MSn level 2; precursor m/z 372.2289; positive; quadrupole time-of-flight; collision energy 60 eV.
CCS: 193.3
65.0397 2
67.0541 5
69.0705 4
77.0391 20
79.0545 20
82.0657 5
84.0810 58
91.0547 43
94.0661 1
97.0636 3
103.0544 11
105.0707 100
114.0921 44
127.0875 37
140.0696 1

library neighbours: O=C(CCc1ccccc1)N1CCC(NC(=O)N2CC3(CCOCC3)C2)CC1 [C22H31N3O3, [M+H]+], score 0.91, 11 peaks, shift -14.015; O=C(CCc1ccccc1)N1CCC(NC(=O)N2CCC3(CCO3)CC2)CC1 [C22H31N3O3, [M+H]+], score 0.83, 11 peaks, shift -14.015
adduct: [M+H]+
candidate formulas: C21H29N3O3 (+2.0 ppm), C15H31F2N3O5 (-4.2 ppm), C16H35F2N3S2 (-6.5 ppm); 42 CHNOPSFCl formulas within 10 ppm
formula: C21H29N3O3
precursor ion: C21H30N3O3+
diagnostic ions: 91.0547 = benzyl/tropylium, 84.0810 = tetrahydropyridinium (piperidine type), 77.0391 = phenyl
smiles: C1CC(NC(=O)N2CCC3(COC3)C2)CCN1C(=O)CCc1ccccc1
